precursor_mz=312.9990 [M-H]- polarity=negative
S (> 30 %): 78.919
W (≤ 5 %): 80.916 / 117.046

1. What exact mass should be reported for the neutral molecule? 314.0055
2. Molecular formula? C15H11BrN2O
3. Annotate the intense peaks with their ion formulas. 117.046 C7H5N2-, 78.919 Br-
4. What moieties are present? amide; nitrile; benzene ring; aryl bromide
5. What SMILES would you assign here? N#Cc1ccc(NC(=O)Cc2ccc(Br)cc2)cc1
6. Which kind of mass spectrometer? Bruker timsTOF Pro 2
7. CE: 60 eV
8. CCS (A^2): 167.4
